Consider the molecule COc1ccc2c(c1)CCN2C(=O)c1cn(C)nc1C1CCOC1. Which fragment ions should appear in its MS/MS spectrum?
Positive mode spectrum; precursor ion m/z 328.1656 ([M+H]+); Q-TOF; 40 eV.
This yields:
30-100%: 133.076 [C8H9N2+] / 151.087 [C8H11N2O+] / 123.092 [C7H11N2+] | 5-30%: 92.050 [C6H6N+] / 149.071 [C8H9N2O+] / 123.056 [C6H7N2O+] / 95.061 [C5H7N2+] / 179.083 [C9H11N2O2+] / 161.072 [C9H9N2O+] / 135.092 [C8H11N2+] / 106.065 [C7H8N+] / 118.053 [C7H6N2+] / 148.076 [C9H10NO+] / 121.076 [C7H9N2+] | 0-5%: 137.071 [C7H9N2O+] / 163.088 [C9H11N2O+]
CCS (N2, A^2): 177.3
